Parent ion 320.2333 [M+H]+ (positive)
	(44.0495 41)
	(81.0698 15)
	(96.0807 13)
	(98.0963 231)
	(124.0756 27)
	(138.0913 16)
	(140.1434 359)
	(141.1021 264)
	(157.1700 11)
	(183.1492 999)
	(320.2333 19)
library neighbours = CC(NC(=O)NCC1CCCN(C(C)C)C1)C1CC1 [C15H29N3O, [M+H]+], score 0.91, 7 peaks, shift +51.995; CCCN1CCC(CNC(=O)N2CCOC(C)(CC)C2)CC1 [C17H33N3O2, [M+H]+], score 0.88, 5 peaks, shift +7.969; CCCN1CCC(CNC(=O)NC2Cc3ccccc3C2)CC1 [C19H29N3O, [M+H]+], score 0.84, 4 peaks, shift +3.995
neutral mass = 319.2260
candidate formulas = C18H29N3O2 (+0.1 ppm), C11H29N9S (-2.0 ppm), C13H30ClN7 (+2.8 ppm), C15H30FN3O3 (-3.4 ppm), C11H26FN9O (+5.0 ppm)
formula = C18H29N3O2
smiles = CC(C)N1CCC(CNC(=O)NCCOc2ccccc2)CC1
instrument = Orbitrap ID-X
collision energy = 45% (normalized)
